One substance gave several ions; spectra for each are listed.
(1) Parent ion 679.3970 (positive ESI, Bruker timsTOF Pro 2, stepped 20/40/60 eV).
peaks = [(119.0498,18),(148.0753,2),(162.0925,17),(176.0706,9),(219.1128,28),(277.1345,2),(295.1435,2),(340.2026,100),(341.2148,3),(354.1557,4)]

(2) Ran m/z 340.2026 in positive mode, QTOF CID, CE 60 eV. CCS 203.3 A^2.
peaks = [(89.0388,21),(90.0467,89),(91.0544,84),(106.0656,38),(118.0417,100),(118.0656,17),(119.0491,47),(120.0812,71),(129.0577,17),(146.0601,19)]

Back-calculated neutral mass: 339.1949 from 679.3970 as [2M+H]+; 339.1953 from 340.2026 as [M+H]+.
Candidate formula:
C20H25N3O2
Key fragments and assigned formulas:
from the [M+H]+ precursor, 120.0812 C8H10N+; 119.0491 C8H7O+; 106.0656 C7H8N+; 91.0544 C7H7+; 90.0467 C7H6+
Proposed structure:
CCc1ccccc1NC(=O)CNC(=O)c1ccc(CN(C)C)cc1
